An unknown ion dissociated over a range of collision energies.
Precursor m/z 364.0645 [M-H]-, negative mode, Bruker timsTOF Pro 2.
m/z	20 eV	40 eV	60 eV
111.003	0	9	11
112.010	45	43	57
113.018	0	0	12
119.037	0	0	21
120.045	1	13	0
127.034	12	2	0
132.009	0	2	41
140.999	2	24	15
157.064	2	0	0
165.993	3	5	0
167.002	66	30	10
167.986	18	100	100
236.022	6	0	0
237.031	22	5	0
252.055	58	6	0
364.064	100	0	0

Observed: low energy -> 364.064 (C15H15ClN5O2S-) base peak; high energy -> 167.986 (C7H3ClNO2-) base peak.
{"fragments": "167.986 C7H3ClNO2-; 132.009 C7H2NO2-; 120.045 C7H6NO-", "formula": "C15H16ClN5O2S", "smiles": "COc1ccc(Cl)cc1NC(=O)CN(C)c1nn2cc(C)nc2s1"}
